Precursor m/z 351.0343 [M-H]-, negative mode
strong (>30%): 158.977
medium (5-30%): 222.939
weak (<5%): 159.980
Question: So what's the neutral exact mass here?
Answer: 352.0415
Question: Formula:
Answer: C13H18Cl2N2O3S
Question: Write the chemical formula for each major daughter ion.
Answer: 222.939 C7H5Cl2O2S-, 158.977 C7H5Cl2-
Question: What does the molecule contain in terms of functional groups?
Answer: amide; sulfonamide; benzene ring; aryl chloride
Question: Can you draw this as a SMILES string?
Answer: CCCCN(CC(N)=O)S(=O)(=O)Cc1cc(Cl)cc(Cl)c1
Question: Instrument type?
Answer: Bruker timsTOF Pro 2
Question: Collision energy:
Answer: 20/40/60 eV combined
Question: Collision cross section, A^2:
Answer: 186.2
